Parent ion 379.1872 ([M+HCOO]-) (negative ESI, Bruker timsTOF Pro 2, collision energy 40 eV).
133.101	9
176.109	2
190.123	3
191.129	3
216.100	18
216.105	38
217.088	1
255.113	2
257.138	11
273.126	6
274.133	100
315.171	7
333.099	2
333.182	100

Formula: C18H26N2O4
Precursor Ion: C19H27N2O6-
Neutral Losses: CH2O2 (formic acid from the adduct) to 333.182
Smiles: C1COC(CNC(=O)CNC(=O)c2ccc(C(C)(C)C)cc2)OC1
